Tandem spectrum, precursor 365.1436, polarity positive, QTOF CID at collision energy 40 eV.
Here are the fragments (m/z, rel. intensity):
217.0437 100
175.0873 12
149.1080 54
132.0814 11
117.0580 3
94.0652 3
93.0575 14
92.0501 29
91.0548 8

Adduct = [M+H]+
Formula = C20H20N4OS
Precursor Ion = C20H21N4OS+
Fragments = 217.0437 C11H9N2OS+, 175.0873 C10H11N2O+, 149.1080 C9H13N2+, 132.0814 C9H10N+, 117.0580 C8H7N+, 93.0575 C6H7N+, 92.0501 C6H6N+, 91.0548 C7H7+
Diagnostic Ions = 91.0548 = benzyl/tropylium
Smiles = c1ccc(Cc2cnc(NC(=O)N(Cc3ccccn3)C3CC3)s2)cc1
